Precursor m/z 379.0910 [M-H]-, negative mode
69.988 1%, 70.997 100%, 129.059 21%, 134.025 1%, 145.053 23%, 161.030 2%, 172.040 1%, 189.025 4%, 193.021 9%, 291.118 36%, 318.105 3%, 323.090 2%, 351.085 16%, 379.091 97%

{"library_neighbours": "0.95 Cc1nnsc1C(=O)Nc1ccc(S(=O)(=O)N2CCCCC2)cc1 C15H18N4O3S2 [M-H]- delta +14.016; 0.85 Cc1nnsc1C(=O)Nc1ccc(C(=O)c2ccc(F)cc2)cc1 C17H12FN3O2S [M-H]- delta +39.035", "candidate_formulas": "C16H20N4O3S2 (+1.6 ppm), C12H25FO8S2 (+2.1 ppm), C12H17F5N2O6 (-6.3 ppm), C11H24Cl2FN4O3P (+9.4 ppm); 166 CHNOPSFCl formulas within 10 ppm", "formula": "C16H20N4O3S2", "rdbe": "9", "groups": "amide; sulfonamide; benzene ring; piperidine", "smiles": "Cc1nnsc1C(=O)Nc1ccc(S(=O)(=O)N2CCC(C)CC2)cc1", "name": "4-methyl-N-{4-[(4-methylpiperidin-1-yl)sulfonyl]phenyl}-1,2,3-thiadiazole-5-carboxamide", "instrument": "Bruker timsTOF Pro 2", "collision_energy": "stepped 20/40/60 eV", "ccs": "193.3"}
